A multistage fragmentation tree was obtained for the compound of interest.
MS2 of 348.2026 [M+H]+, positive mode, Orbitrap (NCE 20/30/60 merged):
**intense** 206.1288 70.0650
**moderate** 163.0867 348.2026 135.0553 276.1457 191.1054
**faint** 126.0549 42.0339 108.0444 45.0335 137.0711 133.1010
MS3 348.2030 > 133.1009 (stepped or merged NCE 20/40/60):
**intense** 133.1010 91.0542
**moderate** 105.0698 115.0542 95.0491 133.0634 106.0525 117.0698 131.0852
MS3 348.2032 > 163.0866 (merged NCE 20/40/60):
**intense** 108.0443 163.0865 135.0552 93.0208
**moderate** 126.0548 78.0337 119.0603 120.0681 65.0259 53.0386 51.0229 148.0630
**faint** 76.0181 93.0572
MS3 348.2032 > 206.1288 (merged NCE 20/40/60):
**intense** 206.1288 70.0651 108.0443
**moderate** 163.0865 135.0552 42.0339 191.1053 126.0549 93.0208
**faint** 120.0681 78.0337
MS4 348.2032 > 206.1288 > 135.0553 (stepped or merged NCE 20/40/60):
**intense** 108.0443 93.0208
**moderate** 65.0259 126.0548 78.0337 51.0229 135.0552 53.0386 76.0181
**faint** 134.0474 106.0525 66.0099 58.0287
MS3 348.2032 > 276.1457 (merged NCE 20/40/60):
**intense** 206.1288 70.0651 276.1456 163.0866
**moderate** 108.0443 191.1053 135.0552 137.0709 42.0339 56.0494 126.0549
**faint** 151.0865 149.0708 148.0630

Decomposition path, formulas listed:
C17H26N5O3+ -(C8H15N3O2)-> C9H11N2O+
C17H26N5O3+ -(C6H10N2O2)-> C11H16N3O+ -(C4H9N)-> C7H7N2O+
C17H26N5O3+ -(C4H8O)-> C13H18N5O2+
formula: C17H25N5O3
smiles: CCOC(C)c1noc(CN2CCN(c3cncc(OC)c3)CC2)n1
